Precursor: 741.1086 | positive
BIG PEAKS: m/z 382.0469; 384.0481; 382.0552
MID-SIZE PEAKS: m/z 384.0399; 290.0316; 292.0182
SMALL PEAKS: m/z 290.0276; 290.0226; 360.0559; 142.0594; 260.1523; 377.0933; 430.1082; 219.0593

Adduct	[2M+Na]+
Formula	C15H18ClNO5S
Name	3-chloro-5-{cyclopropyl[(oxolan-3-yl)methyl]sulfamoyl}benzoic acid
Smiles	O=C(O)c1cc(Cl)cc(S(=O)(=O)N(CC2CCOC2)C2CC2)c1
Instrument	Bruker timsTOF Pro 2
Collision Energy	40 eV
Ccs	252.7
